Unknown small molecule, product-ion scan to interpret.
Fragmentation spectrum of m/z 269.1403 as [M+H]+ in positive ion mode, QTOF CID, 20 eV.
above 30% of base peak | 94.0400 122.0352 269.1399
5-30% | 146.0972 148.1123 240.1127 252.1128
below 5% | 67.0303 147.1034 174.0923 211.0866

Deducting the [M+H]+ adduct from the precursor gives 269.1403 - 1.0073 = 268.1330 Da.
How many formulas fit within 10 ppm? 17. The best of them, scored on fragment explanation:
C7H18ClFN8 +1.2 ppm, 69%
C12H17FN4O2 -2.0 ppm, 100%
C15H16N4O +2.3 ppm, 100%
C13H21N2O2P -3.9 ppm, 66%
Result: C15H16N4O (+2.3 ppm, RDBE 10). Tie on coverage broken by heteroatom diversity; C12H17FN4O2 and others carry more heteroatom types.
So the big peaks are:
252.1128 C15H14N3O+, loss of ammonia (H3N)
240.1127 C14H14N3O+, loss of CH3N
148.1123 C10H14N+, loss of C5H3N3O
147.1034 C10H13N+, loss of C5H4N3O
146.0972 C10H12N+, loss of C5H5N3O
122.0352 C5H4N3O+, loss of C10H13N
94.0400 C4H4N3+, loss of C11H13NO
Substructures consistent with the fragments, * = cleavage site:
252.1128 *c1nccnc1C(=O)N1CCCc2ccc(C)cc21
240.1127 *c1ccc2c(c1)N(C(=O)c1nccnc1*)CCC2
148.1123 *N1CCCc2ccc(C)cc21
147.1034 *N1CCCc2ccc(C)cc21
Correct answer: Cc1ccc2c(c1)N(C(=O)c1nccnc1N)CCC2 with formula C15H16N4O
